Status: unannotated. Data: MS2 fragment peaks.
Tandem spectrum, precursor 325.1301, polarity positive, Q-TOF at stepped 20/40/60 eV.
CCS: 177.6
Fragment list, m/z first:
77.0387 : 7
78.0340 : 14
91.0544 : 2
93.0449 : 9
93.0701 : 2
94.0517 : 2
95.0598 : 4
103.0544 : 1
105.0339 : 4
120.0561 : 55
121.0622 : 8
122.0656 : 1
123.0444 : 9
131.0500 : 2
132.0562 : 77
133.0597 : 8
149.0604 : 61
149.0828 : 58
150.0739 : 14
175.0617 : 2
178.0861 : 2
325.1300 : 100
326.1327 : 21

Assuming [M+H]+, subtracting the adduct gives 325.1301 - 1.0073 = 324.1228 Da for the neutral.
Of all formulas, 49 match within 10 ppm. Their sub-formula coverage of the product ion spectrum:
C14H17FN4O4 -1.7 ppm, 94%
C17H16N4O3 +1.8 ppm, 94%
C11H17N8O2P +5.0 ppm, 94%
Tie-break: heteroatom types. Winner C17H16N4O3 (+1.8 ppm, RDBE 12); runner-up C14H17FN4O4 needs more element kinds.
Fragment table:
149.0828 C7H9N4+, loss of C10H8O3
149.0604 C9H9O2+, loss of C8H8N4O
132.0562 C7H6N3+, loss of C10H11NO3
123.0444 C7H7O2+, loss of C10H10N4O
120.0561 C6H6N3+, loss of C11H11NO3
Bond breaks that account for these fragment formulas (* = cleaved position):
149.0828 *NCc1nnc2ccccn12
149.0604 *Cc1ccc2c(c1)OCCO2
132.0562 *Cc1nnc2ccccn12
120.0561 *c1nnc2ccccn12
Annotation: O=C(Cc1ccc2c(c1)OCCO2)NCc1nnc2ccccn12, C17H16N4O3
